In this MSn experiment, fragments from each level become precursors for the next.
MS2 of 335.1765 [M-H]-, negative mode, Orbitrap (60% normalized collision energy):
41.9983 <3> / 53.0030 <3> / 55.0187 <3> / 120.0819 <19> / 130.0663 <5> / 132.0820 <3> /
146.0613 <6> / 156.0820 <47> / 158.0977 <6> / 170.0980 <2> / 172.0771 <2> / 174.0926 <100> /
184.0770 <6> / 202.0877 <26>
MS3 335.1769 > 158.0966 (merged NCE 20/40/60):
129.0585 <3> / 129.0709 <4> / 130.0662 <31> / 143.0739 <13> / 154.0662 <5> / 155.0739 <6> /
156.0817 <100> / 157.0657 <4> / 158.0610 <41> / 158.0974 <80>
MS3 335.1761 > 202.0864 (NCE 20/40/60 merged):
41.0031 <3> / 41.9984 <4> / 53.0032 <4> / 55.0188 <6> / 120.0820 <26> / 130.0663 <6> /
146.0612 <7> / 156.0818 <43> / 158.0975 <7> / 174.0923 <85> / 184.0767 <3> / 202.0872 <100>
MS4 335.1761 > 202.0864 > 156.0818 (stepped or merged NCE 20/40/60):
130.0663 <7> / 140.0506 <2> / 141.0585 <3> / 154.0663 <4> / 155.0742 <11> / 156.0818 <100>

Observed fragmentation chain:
C21H23N2O2- -(C10H11NO2)-> C11H12N-
C21H23N2O2- -(C9H11N)-> C12H12NO2- -(CH2O2)-> C11H10N-
FORMULA: C21H24N2O2
SMILES: Cc1ccc(NC(=O)C2CC(=O)N(c3ccc(C)cc3C)C2)c(C)c1
NAME: N,1-bis(2,4-dimethylphenyl)-5-oxopyrrolidine-3-carboxamide
